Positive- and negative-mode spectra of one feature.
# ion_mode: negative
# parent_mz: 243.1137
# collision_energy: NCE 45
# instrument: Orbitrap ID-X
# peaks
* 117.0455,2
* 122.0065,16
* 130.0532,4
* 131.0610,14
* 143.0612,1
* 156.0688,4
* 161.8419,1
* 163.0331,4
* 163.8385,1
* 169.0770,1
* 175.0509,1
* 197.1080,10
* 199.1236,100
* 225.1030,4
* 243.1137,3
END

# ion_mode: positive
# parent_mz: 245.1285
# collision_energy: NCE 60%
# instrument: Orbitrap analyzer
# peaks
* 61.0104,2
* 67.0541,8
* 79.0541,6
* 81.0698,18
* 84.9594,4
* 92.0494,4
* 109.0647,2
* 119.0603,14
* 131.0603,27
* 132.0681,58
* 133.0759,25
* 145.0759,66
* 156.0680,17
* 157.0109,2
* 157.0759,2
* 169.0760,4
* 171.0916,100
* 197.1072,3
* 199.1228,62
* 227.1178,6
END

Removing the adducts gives 244.1210 from 243.1137 as [M-H]-, 244.1212 from 245.1285 as [M+H]+.
FORMULA: C14H16N2O2
FRAGMENTS: from the [M-H]- precursor, 225.1030 C14H13N2O-; 199.1236 C13H15N2-; 197.1080 C13H13N2-; 131.0610 C8H7N2-; 130.0532 C8H6N2-
SMILES: O=C(O)C1CCCCC1c1nc2ccccc2[nH]1
